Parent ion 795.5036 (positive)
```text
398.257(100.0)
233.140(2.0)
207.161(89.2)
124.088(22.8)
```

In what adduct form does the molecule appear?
[2M+H]+
Neutral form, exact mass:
397.2478
What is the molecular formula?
C22H31N5O2
Annotate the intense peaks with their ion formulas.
398.257 C22H32N5O2+; 207.161 C11H19N4+; 124.088 C6H10N3+
Which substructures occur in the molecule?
urea, benzene ring, piperidine
Canonical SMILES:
CCOc1cc(C)ccc1CNC(=O)N1CCCCC1c1nnc2n1CCCC2
MS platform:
Bruker timsTOF Pro 2
CE:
40 eV
CCS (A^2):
280.1
